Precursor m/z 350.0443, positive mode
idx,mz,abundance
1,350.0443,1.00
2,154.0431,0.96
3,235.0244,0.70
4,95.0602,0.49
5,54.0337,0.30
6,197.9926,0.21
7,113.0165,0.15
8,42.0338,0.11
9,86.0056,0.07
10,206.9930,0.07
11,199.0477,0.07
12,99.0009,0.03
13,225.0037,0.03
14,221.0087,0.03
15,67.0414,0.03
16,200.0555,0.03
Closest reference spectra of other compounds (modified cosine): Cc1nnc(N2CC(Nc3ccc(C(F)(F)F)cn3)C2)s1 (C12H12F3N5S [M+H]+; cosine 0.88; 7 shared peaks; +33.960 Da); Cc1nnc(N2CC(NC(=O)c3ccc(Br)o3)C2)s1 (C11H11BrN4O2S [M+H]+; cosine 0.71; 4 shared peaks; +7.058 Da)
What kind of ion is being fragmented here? [M+H]+
Formula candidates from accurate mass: C12H11ClF3N5S (-1.6 ppm), C9H14F3N3O4S2 (-2.2 ppm), C7H8F5N7O2S (-2.9 ppm), C15H9F6NS (+3.0 ppm), C13H6F3N7S (+3.7 ppm); 64 CHNOPSFCl formulas within 5 ppm
What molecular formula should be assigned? C12H11ClF3N5S
Unsaturation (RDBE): 8
Which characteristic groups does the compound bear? pyridine, trifluoromethyl, aryl chloride
What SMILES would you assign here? Cc1nnc(N2CC(Nc3ncc(C(F)(F)F)cc3Cl)C2)s1
Instrument: Orbitrap ID-X
CE: stepped or merged NCE 20/30/60
